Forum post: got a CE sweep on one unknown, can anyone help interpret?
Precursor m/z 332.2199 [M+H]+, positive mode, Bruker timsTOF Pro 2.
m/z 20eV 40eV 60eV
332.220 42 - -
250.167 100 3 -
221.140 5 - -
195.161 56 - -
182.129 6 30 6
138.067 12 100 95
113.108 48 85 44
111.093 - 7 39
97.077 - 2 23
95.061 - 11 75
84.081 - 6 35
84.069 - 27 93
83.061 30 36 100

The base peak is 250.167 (C12H20N5O+) when the collision energy is low and 83.061 (C4H7N2+) when it is high.
Question: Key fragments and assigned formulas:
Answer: 250.167 C12H20N5O+, 195.161 C10H19N4+, 182.129 C9H16N3O+, 138.067 C6H8N3O+, 113.108 C6H13N2+, 111.093 C6H11N2+, 97.077 C5H9N2+, 95.061 C5H7N2+
Question: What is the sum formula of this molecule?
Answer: C16H25N7O
Question: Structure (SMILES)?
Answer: O=C(NCCn1cccn1)N1CCN(CC)C(c2nccn2C)C1
